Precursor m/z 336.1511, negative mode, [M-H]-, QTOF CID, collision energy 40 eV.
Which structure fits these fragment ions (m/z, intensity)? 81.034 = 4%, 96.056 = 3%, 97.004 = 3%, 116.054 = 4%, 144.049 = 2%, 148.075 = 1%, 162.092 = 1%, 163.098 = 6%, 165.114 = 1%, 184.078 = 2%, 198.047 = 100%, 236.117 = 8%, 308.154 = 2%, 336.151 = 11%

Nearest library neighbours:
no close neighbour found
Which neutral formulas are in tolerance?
C15H29ClNO3P (+3.0 ppm), C15H23N5O2S (+3.4 ppm), C10H24ClN9S (+5.9 ppm), C12H27N5O2S2 (-6.6 ppm); 37 CHNOPSFCl formulas within 10 ppm
So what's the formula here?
C15H23N5O2S
What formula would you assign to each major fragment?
236.117 C10H14N5O2-, 163.098 C8H11N4-, 116.054 C5H10NS-, 81.034 C5H5O-
Identify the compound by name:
1-[1-(1-methyl-1H-pyrazol-3-yl)-2-oxopiperidin-3-yl]-3-[(thiolan-3-yl)methyl]urea
What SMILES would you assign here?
Cn1ccc(N2CCCC(NC(=O)NCC3CCSC3)C2=O)n1
